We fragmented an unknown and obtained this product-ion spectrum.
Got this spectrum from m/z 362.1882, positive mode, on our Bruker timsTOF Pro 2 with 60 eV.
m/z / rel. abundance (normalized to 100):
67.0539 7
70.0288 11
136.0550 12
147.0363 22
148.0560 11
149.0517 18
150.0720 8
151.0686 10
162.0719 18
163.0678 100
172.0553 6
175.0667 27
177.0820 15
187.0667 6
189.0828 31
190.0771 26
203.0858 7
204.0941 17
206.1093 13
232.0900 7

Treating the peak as [M+H]+ leaves a neutral of 362.1882 - 1.0073 = 361.1809 Da.
Of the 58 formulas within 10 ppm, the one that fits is C19H24FN3O3 (+2.1 ppm, RDBE 9).
Sub-formulas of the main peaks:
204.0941 C11H11FN3+, loss of C8H14O3
190.0771 C10H9FN3+, loss of C9H16O3
189.0828 C11H10FN2+, loss of C8H15NO3
177.0820 C10H10FN2+, loss of C9H15NO3
175.0667 C10H8FN2+, loss of C9H17NO3
163.0678 C9H8FN2+, loss of C10H17NO3
162.0719 C10H9FN+, loss of C9H16N2O3
149.0517 C8H6FN2+, loss of C11H19NO3
147.0363 C8H4FN2+, loss of C11H21NO3
Bond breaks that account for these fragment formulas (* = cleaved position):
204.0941 *N1CCN(c2cccc(F)c2C#N)CC1
189.0828 *CCN(CC*)c1cccc(F)c1C#N
Correct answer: c1(C#N)c(F)cccc1N1CCN(C(=O)CCOC2CCOCC2)CC1 with formula C19H24FN3O3
